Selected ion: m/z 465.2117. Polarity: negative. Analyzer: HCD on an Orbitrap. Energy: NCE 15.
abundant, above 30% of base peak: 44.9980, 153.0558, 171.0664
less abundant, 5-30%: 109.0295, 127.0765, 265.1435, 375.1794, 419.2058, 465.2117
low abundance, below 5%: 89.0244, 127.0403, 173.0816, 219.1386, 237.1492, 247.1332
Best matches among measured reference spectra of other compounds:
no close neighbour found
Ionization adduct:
[M+HCOO]-
Chemical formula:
C23H32O7
Composition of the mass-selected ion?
C24H33O9-
Which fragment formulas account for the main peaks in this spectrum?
419.2058 C23H31O7-; 171.0664 C8H11O4-; 153.0558 C8H9O3-; 109.0295 C6H5O2-; 44.9980 CHO2-
Predicted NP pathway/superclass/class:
Terpenoids > Sesquiterpenoids > Drimane sesquiterpenoids
Structure, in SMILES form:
CC(O)C(O)C=CC=CC(=O)OC1C=C2COC(=O)C2(O)C2(C)CCCC(C)(C)C12
Q: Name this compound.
threo-6'-Hydroxyustusolate C
Predominant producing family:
Trichocomaceae
